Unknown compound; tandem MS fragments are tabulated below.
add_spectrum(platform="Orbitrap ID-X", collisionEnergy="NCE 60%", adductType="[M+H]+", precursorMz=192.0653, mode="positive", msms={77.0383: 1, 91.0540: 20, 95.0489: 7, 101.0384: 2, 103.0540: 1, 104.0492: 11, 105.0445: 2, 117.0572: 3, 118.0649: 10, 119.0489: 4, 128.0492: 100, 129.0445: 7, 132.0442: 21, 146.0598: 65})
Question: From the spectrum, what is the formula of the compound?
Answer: C10H9NO3
Question: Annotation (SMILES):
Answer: O=C(O)CC1C(=O)Nc2ccccc21
Question: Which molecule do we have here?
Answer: Oxindole-3-acetic acid
